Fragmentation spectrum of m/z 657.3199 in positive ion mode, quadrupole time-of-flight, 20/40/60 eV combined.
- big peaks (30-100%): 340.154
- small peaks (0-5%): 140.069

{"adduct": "[2M+Na]+", "neutral_mass": "317.1652", "formula": "C16H20FN5O", "fragments": "340.154 C16H20FN5NaO+"}
